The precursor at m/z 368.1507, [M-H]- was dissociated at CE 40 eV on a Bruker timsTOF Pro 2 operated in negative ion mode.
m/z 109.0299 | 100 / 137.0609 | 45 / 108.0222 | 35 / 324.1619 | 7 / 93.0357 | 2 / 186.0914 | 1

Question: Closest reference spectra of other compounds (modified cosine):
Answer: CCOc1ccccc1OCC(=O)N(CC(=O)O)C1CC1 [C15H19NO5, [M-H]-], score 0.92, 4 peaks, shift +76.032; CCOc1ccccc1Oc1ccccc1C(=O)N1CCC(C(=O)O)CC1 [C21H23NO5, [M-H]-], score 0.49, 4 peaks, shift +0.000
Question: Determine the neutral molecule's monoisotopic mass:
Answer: 369.1576
Question: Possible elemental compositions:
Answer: C12H25FN5O5P (+0.7 ppm), C21H23NO5 (+1.0 ppm), C25H23NS (+7.7 ppm), C16H27Cl2F2N3 (+8.0 ppm); 66 CHNOPSFCl formulas within 10 ppm
Question: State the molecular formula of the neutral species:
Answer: C21H23NO5
Question: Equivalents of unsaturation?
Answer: 11
Question: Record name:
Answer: 4-[4-(2-ethoxyphenoxy)piperidine-1-carbonyl]benzoic acid
Question: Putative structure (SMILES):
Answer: c1(OCC)ccccc1OC1CCN(C(=O)c2ccc(C(=O)O)cc2)CC1
